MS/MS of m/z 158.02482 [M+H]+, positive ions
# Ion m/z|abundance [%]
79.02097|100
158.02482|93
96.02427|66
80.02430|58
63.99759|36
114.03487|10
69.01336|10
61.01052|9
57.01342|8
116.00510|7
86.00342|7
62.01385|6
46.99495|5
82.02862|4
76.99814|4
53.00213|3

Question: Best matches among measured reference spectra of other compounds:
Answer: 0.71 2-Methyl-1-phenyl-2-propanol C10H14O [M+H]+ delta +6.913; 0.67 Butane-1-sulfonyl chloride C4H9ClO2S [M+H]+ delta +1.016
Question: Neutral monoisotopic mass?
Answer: 157.0175
Question: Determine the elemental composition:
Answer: C6H4FNO3
Question: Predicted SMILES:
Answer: O=C(O)c1c[nH]cc(F)c1=O
Question: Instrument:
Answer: Orbitrap ID-X, MSn scans merged into one pseudo-MS2
Question: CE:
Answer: merged NCE 20/40/45/60
